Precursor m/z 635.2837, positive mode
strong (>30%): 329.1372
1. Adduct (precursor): [2M+Na]+
2. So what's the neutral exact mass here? 306.1481
3. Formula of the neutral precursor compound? C18H18N4O
4. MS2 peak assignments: 329.1372 C18H18N4NaO+
5. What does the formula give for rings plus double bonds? 12
6. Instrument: Bruker timsTOF Pro 2
7. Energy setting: 40 eV
8. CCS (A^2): 262.1
